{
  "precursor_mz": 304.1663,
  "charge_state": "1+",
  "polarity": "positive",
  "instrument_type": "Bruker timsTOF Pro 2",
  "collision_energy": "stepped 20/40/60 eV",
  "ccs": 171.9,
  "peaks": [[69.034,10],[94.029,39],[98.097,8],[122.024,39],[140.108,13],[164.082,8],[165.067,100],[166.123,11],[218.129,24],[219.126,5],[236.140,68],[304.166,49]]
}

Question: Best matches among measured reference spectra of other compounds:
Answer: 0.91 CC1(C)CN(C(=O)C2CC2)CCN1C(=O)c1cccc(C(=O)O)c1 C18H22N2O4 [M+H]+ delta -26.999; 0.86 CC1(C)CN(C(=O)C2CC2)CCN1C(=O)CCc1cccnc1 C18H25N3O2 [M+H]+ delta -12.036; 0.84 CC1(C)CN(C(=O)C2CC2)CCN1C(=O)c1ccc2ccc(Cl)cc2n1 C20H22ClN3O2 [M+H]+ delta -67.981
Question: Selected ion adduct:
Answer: [M+H]+
Question: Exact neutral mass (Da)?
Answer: 303.1583
Question: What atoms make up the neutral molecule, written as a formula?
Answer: C16H21N3O3
Question: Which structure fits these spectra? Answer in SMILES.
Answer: CC1(C)CN(C(=O)C2CC2)CCN1C(=O)c1cncc(O)c1
